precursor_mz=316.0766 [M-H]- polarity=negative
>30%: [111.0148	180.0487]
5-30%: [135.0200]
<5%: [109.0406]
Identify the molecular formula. C15H15N3O3S
Identify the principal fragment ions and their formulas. 180.0487 C9H10NOS-; 135.0200 C6H3N2O2-; 111.0148 C5H5NS-
Groups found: amide; pyridine; thiophene
Which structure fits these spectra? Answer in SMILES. Cc1cc(NC(=O)C2CC2)sc1C(=O)Nc1ncccc1O
MS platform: Bruker timsTOF Pro 2
CE: 40 eV
CCS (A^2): 176.4
